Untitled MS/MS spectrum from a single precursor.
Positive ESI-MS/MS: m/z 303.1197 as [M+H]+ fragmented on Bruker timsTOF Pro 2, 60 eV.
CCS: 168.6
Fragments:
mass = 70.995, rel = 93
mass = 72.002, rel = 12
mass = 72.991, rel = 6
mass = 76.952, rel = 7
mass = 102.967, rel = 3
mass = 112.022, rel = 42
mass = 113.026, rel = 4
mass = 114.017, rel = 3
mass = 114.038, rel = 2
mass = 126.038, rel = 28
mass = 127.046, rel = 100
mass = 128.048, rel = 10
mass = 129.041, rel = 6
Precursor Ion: C13H23N2O2S2+
Fragments: 127.046 C6H9NS+; 126.038 C6H8NS+; 112.022 C5H6NS+; 70.995 C3H3S+
Formula: C13H22N2O2S2
Groups: amide, thiazole
Smiles: CCc1nc(CS(=O)C(C)C(=O)NCC(C)C)cs1
Name: 2-[(2-ethyl-1,3-thiazol-4-yl)methanesulfinyl]-N-(2-methylpropyl)propanamide
